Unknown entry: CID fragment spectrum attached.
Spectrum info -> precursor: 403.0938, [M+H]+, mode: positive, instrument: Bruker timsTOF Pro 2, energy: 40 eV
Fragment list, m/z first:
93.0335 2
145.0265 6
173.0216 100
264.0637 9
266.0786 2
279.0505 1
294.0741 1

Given [M+H]+, one obtains M = 403.0938 - 1.0073 = 402.0865 Da.
Even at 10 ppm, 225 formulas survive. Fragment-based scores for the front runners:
C15H11F5N6O2 +0.4 ppm, 100%
C19H15FN2O7 +0.5 ppm, 100%
C20H19O7P -0.8 ppm, 100%
C17H17F3N2O4S +1.0 ppm, 100%
Tie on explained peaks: C17H17F3N2O4S vs C20H19O7P. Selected C17H17F3N2O4S at +1.0 ppm, RDBE 9.
My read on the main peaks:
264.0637 C14H9F3NO+, loss of C3H9NO3S
173.0216 C8H4F3O+, loss of C9H14N2O3S
145.0265 C7H4F3+, loss of C10H14N2O4S
These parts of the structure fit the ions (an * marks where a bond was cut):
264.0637 *c1ccc(NC(=O)c2ccc(C(F)(F)F)cc2)cc1*
173.0216 *C(=O)c1ccc(C(F)(F)F)cc1
145.0265 *c1ccc(C(F)(F)F)cc1
Output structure COc1ccc(NC(=O)c2ccc(C(F)(F)F)cc2)cc1S(=O)(=O)N(C)C, formula C17H17F3N2O4S.
